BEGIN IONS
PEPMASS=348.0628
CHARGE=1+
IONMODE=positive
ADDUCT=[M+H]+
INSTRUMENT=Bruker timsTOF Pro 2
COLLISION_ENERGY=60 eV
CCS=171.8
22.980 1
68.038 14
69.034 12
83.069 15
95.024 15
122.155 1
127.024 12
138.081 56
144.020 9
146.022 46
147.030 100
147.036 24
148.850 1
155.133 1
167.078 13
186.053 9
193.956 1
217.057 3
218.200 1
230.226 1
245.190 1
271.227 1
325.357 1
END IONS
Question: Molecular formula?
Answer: C13H12F3N3O3S
Question: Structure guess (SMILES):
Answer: O=S(=O)(Nc1ccc(F)c(F)c1F)c1cnn(C2CCOC2)c1
